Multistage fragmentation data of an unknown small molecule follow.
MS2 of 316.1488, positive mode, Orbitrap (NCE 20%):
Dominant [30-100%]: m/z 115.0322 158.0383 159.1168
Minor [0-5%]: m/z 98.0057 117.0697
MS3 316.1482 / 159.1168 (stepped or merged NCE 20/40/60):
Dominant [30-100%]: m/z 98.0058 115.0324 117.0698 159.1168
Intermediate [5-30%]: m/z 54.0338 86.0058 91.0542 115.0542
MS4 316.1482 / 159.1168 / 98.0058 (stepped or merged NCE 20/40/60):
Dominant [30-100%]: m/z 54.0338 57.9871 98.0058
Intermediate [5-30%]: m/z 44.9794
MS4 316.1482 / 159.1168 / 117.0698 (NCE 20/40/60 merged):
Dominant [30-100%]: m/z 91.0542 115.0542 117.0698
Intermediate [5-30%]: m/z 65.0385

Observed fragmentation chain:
C17H22N3OS+, minus C5H7N3OS gives C12H15+, minus C3H6 gives C9H9+
Q: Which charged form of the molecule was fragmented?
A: [M+H]+
Q: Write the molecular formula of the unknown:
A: C17H21N3OS
Q: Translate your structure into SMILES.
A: c1cccc2c1C(C)(C)CCC2NC(=O)NCc1nccs1
